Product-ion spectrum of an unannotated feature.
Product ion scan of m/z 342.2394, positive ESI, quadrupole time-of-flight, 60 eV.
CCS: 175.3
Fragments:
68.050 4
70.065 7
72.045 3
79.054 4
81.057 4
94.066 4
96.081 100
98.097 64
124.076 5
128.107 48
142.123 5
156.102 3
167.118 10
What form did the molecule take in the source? [M+H]+. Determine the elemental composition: C17H31N3O4. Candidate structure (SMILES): COC1CCCCN(CC(=O)NCCN2CCOCC2(C)C)C1=O. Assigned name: N-[2-(3,3-dimethylmorpholin-4-yl)ethyl]-2-(3-methoxy-2-oxoazepan-1-yl)acetamide.
